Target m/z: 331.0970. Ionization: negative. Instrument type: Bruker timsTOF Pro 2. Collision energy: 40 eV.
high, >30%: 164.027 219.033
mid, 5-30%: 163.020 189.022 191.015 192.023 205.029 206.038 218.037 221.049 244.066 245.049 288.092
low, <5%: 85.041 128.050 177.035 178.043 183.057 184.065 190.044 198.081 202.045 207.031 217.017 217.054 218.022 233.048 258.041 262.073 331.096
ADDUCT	[M-H]-
NEUTRAL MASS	332.1040
PRECURSOR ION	C16H16ClN4O2-
FRAGMENTS	219.033 C11H8ClN2O-; 206.038 C11H9ClNO-; 164.027 C9H7ClN-
FORMULA	C16H17ClN4O2
RDBE	10
GROUPS	amide; urea; benzene ring; indole; aryl chloride
SMILES	Cc1cc(Cl)cc2cc(C(=O)N3CC(N4CCNC4=O)C3)[nH]c12
